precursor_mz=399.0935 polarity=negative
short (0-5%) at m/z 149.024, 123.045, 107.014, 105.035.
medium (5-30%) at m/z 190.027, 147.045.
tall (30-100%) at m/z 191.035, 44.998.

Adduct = [M+HCOO]-
Neutral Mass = 354.0951
Formula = C16H18O9
Class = Carbohydrates and carbohydrate conjugates
Np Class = Polyketides / Chromanes / Chromones
Smiles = Cc1cc(=O)c2c(O)cc(OC3OC(CO)C(O)C(O)C3O)cc2o1
Name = Undulatoside A
Reported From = Sinoadina racemosa, Pancratium biflorum and others
Instrument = Orbitrap ID-X
Collision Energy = NCE 60%
